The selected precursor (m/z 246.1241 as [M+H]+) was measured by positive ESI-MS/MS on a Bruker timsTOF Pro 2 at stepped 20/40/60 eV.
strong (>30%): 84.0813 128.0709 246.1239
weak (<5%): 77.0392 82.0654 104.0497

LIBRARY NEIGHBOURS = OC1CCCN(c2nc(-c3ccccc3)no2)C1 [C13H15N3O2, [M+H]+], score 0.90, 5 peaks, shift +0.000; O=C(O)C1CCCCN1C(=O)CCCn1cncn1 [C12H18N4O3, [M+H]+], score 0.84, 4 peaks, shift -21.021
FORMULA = C13H15N3O2
PRECURSOR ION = C13H16N3O2+
DIAGNOSTIC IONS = 84.0813 = tetrahydropyridinium (piperidine type), 77.0392 = phenyl
SMILES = OC1CCN(c2nc(-c3ccccc3)no2)CC1
